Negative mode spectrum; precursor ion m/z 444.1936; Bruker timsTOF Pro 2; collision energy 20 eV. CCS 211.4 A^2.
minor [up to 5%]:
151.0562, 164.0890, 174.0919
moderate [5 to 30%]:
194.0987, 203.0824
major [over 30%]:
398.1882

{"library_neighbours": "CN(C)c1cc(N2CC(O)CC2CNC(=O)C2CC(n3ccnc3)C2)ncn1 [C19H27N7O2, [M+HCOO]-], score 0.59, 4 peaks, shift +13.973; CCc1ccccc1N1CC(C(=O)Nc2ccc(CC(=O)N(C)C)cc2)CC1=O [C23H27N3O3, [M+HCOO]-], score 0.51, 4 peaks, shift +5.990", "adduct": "[M+HCOO]-", "candidate_formulas": "C14H30FN5O5S (+0.6 ppm), C22H26FN3O3 (-1.1 ppm), C20H26ClN7 (+3.9 ppm), C19H36Cl2FNS (+6.1 ppm), C17H32ClF2N3OS (+7.8 ppm); 78 CHNOPSFCl formulas within 10 ppm", "formula": "C22H26FN3O3", "smiles": "C1C(c2ccc(F)c(C)c2)OCCN1C(=O)NCc1ccnc(OCC2CC2)c1"}
